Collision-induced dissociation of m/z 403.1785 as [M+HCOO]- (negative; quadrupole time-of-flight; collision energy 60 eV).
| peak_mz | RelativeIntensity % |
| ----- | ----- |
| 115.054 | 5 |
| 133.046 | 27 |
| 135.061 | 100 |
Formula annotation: C19H23FN4O2. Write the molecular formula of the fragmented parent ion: C20H24FN4O4-. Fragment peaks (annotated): 135.061 C9H8F-; 133.046 C9H6F-; 115.054 C9H7-. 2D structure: Fc1cccc(C=CCC(=O)NCC2CC(c3nncn3C)CC2O)c1.
